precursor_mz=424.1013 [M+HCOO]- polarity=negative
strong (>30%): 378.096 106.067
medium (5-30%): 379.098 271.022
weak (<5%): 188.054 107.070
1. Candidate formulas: C17H21N3O3S2 (+1.8 ppm), C20H17F4NS (+3.5 ppm), C13H21ClF3NO6 (+5.7 ppm), C10H18FN9O2S2 (+5.8 ppm); 133 CHNOPSFCl formulas within 10 ppm
2. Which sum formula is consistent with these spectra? C17H21N3O3S2
3. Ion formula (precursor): C18H22N3O5S2-
4. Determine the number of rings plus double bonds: 9
5. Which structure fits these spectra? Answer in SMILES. S(=O)(=O)(c1cccs1)N1CCCC(NC(=O)Cc2ccncc2C)C1
6. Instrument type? Bruker timsTOF Pro 2
7. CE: 20/40/60 eV combined
8. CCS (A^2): 196.7
